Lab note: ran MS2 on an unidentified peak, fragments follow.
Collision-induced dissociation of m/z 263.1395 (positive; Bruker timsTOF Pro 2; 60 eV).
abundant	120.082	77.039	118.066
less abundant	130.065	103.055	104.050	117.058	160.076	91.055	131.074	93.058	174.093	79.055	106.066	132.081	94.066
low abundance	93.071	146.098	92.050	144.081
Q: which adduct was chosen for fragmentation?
[M+H]+
Formula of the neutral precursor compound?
C14H18N2O3
Please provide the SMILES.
COCC(=O)NC1CC(C)N(c2ccccc2)C1=O
What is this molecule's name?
2-methoxy-N-(5-methyl-2-oxo-1-phenylpyrrolidin-3-yl)acetamide
